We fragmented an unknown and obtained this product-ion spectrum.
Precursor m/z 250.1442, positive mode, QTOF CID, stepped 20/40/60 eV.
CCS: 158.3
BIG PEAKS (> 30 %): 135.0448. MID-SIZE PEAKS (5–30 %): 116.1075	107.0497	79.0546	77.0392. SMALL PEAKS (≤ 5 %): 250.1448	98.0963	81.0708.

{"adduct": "[M+H]+", "formula": "C14H19NO3", "name": "4-hydroxy-N-[2-(hydroxymethyl)cyclopentyl]-2-methylbenzamide", "smiles": "Cc1cc(O)ccc1C(=O)NC1CCCC1CO"}
